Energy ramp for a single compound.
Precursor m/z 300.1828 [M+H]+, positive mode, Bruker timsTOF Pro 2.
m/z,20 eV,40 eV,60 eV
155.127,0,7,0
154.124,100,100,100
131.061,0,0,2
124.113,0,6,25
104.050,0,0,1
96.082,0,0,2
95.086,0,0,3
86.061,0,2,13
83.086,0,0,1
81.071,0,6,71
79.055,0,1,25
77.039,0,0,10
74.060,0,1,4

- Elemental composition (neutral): C16H21N5O
- Report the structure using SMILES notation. C12(CCCC1)CN(Cc1nnnn1-c1ccccc1)CCO2
